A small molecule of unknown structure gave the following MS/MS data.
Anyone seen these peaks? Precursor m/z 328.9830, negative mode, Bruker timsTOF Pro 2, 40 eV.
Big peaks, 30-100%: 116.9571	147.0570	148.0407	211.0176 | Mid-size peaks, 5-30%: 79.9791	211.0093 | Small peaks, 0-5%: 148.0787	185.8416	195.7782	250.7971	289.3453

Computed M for [M-H]-: 328.9830 + 1.0073 = 329.9903
110 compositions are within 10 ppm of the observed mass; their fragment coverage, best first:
C10H11Cl2F2N2O2P -0.2 ppm, 98%
C12H11ClN2O3S2 +1.0 ppm, 98%
C9H12ClFN2O4S2 -2.5 ppm, 98%
C6H10ClF3N2O6S +0.8 ppm, 97%
Coverage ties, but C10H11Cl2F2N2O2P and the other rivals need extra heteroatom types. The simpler C12H11ClN2O3S2 is right (+1.0 ppm; RDBE 8).
Fragment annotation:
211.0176 C8H7N2O3S-, loss of C4H3ClS
116.9571 C4H2ClS-, loss of C8H8N2O3S
Candidate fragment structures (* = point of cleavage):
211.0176 *C(=O)Nc1ccc(C)c(S(N)(=O)=O)c1
116.9571 *c1sccc1Cl
With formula C12H11ClN2O3S2, the structure that explains the spectrum is Cc1ccc(NC(=O)c2sccc2Cl)cc1S(N)(=O)=O.
